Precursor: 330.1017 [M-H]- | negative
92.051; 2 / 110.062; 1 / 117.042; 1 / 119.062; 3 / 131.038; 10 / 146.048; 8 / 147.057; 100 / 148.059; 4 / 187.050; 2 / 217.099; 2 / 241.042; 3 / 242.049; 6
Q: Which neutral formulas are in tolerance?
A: C17H18ClN3O2 (+0.7 ppm), C12H23F2NO3S2 (+0.7 ppm), C15H14FN5O3 (+2.7 ppm), C18H21NOS2 (+7.6 ppm); 57 CHNOPSFCl formulas within 10 ppm
Q: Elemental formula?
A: C17H18ClN3O2
Q: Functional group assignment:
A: amide, benzene ring, pyridine, aryl chloride
Q: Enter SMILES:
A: CCCC(=O)Nc1cccc(NC(=O)c2ccc(Cl)cn2)c1C
Q: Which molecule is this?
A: N-(3-butanamido-2-methylphenyl)-5-chloropyridine-2-carboxamide
Q: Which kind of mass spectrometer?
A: Bruker timsTOF Pro 2
Q: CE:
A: 60 eV
Q: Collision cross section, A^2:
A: 185.0
